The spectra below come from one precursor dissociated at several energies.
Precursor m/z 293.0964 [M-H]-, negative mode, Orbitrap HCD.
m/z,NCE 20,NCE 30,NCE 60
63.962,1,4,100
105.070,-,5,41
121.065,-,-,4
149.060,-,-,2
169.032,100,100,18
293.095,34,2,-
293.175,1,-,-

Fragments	105.070 C8H9-, 63.962 O2S-
Formula	C14H18N2O3S
Smiles	n1oc(C(C)C)cc1NS(=O)(=O)c1ccc(C)cc1C
